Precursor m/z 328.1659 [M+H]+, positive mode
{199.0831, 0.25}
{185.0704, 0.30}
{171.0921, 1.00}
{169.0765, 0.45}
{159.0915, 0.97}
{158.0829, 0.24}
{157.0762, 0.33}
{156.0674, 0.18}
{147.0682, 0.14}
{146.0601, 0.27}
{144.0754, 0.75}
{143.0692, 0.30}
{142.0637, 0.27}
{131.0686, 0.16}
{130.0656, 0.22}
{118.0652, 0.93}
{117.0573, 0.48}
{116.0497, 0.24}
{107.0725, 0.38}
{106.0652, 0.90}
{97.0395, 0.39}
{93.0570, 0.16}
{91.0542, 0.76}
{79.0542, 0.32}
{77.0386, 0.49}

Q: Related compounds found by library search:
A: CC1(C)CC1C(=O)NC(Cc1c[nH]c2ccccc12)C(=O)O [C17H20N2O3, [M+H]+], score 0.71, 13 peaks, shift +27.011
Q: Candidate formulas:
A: C18H21N3O3 (+1.0 ppm), C18H24ClF2N (+6.4 ppm), C11H26FN5OS2 (+7.2 ppm), C16H20F3N3O (+8.5 ppm), C14H17N9O (+9.2 ppm); 37 CHNOPSFCl formulas within 10 ppm
Q: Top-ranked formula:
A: C18H21N3O3
Q: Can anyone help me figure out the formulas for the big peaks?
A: 169.0765 C11H9N2+, 159.0915 C10H11N2+, 118.0652 C8H8N+, 117.0573 C8H7N+, 106.0652 C7H8N+, 97.0395 C4H5N2O+, 91.0542 C7H7+, 77.0386 C6H5+
Q: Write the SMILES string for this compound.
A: Cc1cc(Oc2ncccn2)ccc1NC(=O)COC1CCCC1
Q: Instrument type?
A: Bruker timsTOF Pro 2
Q: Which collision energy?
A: 60 eV
Q: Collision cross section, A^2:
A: 191.5
